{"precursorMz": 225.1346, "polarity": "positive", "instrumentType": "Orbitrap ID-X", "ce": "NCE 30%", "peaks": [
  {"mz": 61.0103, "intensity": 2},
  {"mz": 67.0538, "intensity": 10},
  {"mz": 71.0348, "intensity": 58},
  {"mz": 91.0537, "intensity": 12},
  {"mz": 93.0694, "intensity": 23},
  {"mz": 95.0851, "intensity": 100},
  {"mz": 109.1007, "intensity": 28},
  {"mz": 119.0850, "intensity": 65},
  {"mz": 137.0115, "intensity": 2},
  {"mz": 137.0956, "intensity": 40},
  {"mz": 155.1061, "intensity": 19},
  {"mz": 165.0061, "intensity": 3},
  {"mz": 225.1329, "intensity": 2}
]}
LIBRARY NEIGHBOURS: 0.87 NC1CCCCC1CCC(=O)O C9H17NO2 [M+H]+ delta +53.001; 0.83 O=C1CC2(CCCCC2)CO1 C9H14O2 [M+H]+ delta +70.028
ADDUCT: [M+H]+
CANDIDATE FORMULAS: C10H16N4O2 (0.0 ppm), C5H17ClN8 (+3.8 ppm)
FORMULA: C10H16N4O2
FRAGMENTS: 137.0956 C9H13O+, 119.0850 C9H11+, 109.1007 C8H13+, 95.0851 C7H11+, 71.0348 CH3N4+
CLASS: Organoheterocyclic compounds > Azoles > Tetrazoles
SMILES: O=C(O)CC1(Cn2cnnn2)CCCCC1
NAME: [1-(1H-tetrazol-1-ylmethyl)cyclohexyl]acetic acid
